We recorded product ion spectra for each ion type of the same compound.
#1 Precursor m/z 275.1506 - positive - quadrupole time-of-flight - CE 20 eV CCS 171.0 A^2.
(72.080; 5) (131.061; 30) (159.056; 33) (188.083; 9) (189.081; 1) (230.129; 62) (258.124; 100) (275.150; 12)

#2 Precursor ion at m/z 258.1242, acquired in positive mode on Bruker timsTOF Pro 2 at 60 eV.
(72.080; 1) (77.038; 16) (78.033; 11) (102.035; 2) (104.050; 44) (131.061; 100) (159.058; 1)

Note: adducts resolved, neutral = 274.1433 from 275.1506 as [M+H]+, 274.1435 from 258.1242 as [M+H-NH3]+.
formula	C14H18N4O2
fragments	from the [M+H-NH3]+ precursor, 131.061 C8H7N2+; 78.033 C5H4N+
smiles	CC(C)(CNC(=O)Cc1c[nH]c2ncccc12)C(N)=O
